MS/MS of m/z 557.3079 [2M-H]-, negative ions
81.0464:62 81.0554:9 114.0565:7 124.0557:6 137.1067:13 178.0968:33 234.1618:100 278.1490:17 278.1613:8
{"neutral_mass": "279.1583", "formula": "C14H21N3O3", "precursor_ion": "C28H41N6O6-", "fragments": "278.1490 C14H20N3O3-; 234.1618 C13H20N3O-; 178.0968 C9H12N3O-; 137.1067 C8H13N2-; 81.0464 C4H5N2-", "smiles": "C(C)(C)(C)n1ncc(C(=O)N2CCC(C(=O)O)C2)c1C", "instrument": "Bruker timsTOF Pro 2", "collision_energy": "60 eV", "ccs": "234.8"}
